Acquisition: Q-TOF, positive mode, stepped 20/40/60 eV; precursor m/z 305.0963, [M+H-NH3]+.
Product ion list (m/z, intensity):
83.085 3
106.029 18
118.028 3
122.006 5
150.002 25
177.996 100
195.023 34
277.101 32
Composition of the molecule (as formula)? C15H19N3O3S
Any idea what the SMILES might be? CCC(NC(=O)c1csc(-c2ccoc2)n1)(C(N)=O)C(C)C
